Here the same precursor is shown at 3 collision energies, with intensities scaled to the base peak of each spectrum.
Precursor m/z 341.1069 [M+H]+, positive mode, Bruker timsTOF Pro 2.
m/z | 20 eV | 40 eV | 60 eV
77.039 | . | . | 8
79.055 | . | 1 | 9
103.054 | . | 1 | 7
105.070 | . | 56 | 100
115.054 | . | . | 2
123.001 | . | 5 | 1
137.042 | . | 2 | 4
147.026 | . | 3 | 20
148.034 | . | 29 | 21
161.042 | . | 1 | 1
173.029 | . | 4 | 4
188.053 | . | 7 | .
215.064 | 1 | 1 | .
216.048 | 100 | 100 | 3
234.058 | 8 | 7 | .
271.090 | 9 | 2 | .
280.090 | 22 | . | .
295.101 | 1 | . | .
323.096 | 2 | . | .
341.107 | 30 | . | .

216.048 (C12H10NOS+) dominates at low energy and 105.070 (C8H9+) at high energy.
Question: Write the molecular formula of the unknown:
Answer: C17H16N4O2S
Question: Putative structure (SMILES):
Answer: o1cnc(C2(NC(=O)c3csc(Cc4ccc(C)cc4)n3)CC2)n1
Question: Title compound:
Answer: 2-[(4-methylphenyl)methyl]-N-[1-(1,2,4-oxadiazol-3-yl)cyclopropyl]-1,3-thiazole-4-carboxamide
